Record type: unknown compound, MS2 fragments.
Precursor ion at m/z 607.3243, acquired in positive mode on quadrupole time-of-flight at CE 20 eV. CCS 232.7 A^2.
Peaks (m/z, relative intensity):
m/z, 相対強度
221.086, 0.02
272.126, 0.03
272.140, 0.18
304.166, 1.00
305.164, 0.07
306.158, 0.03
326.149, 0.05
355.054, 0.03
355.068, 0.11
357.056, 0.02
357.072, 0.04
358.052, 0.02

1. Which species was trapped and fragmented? [2M+H]+
2. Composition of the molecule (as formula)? C16H21N3O3
3. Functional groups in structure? amide; methoxy; urea; benzene ring; piperidine
4. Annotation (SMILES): COCc1ccccc1C(=O)N1CCC2C(C1)NC(=O)N2C
